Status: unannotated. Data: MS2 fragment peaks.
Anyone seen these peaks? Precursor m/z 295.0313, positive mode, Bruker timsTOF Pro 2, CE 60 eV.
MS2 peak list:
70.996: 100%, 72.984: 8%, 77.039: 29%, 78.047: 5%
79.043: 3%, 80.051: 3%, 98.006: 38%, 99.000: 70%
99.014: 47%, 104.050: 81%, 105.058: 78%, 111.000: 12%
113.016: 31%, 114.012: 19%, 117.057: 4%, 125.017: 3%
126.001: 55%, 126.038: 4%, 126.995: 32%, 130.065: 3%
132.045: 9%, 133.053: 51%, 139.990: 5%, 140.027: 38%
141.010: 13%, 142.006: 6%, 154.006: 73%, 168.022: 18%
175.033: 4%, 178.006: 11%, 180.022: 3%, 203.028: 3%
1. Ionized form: [M+H]+
2. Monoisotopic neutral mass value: 294.0230
3. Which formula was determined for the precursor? C13H12ClN2O2S+
4. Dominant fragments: 154.006 C7H5ClNO+, 140.027 C7H7ClN+, 126.001 C5H4NOS+, 105.058 C7H7N+, 104.050 C7H6N+, 99.014 C4H5NS+, 99.000 C3H3N2S+, 98.006 C4H4NS+
5. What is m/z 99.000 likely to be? C3H3N2S+
6. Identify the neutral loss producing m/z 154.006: C6H7NOS
7. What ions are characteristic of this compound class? 77.039 = phenyl
8. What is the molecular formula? C13H11ClN2O2S
9. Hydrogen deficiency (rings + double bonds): 9
10. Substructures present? amide; benzene ring; thiazole; aryl chloride
11. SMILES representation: Cc1ncsc1C(=O)N1CCOc2c(Cl)cccc21
